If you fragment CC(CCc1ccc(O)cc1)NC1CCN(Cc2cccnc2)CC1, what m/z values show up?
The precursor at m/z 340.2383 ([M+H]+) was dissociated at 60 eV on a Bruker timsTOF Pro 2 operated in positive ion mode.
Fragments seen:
strong (>30%): 92.0502 [C6H6N+]
medium (5-30%): 65.0389 [C5H5+] 107.0498 [C7H7O+]
